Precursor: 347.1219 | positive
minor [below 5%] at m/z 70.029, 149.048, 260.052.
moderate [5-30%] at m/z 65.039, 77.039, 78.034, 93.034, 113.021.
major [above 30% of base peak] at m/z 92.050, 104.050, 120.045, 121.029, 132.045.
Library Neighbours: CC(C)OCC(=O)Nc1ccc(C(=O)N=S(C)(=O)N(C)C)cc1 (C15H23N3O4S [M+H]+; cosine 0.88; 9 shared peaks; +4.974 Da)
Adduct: [M+H]+
Candidate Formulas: C15H17F3N2O4 (+1.7 ppm), C12H22Cl2F2N4O (+2.2 ppm), C15H20ClF5O (+6.8 ppm); 87 CHNOPSFCl formulas within 10 ppm
Formula: C15H17F3N2O4
Diagnostic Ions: 77.039 = phenyl
Groups: amide, benzene ring, morpholine, trifluoromethyl
Smiles: C1COCCN1C(=O)c1ccc(NC(=O)COCC(F)(F)F)cc1
Instrument: Bruker timsTOF Pro 2
Collision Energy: 60 eV
Ccs: 182.3
